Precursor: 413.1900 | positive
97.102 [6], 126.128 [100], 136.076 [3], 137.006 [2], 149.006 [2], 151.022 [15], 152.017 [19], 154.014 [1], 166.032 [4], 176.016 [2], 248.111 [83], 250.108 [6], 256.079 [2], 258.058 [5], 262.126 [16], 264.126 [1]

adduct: [M+H]+
formula: C23H28N2O3S
precursor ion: C23H29N2O3S+
fragments: 262.126 C15H20NOS+, 248.111 C14H18NOS+, 152.017 C7H6NOS+, 151.022 C8H7OS+, 126.128 C8H16N+
smiles: COc1cccc(NC(=O)c2ccccc2SCC(=O)NCC2CCCCC2)c1
instrument: Bruker timsTOF Pro 2
collision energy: 40 eV
ccs: 208.7
